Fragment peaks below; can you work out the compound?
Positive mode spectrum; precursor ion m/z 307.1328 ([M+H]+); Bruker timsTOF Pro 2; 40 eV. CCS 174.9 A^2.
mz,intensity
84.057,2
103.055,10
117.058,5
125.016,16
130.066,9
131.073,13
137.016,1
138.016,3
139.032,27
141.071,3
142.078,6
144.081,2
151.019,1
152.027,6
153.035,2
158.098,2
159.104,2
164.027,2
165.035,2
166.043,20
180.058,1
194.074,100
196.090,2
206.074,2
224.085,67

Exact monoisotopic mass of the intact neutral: 306.1247. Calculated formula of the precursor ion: C15H20ClN4O+. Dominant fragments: 224.085 C12H15ClNO+, 194.074 C11H13ClN+, 166.043 C9H9ClN+, 139.032 C8H8Cl+, 131.073 C9H9N+, 130.066 C9H8N+, 125.016 C7H6Cl+, 103.055 C8H7+. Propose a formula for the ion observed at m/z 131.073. C9H9N+. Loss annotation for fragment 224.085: C3H5N3. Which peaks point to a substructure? 125.016 = chlorobenzyl. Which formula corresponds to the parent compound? C15H19ClN4O. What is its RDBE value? 8. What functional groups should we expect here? tertiary amine, benzene ring, morpholine, aryl chloride. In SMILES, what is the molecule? c1(C2CN(Cc3ncnn3C)C(C)CO2)cccc(Cl)c1. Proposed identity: 2-(3-chlorophenyl)-5-methyl-4-[(1-methyl-1H-1,2,4-triazol-5-yl)methyl]morpholine.
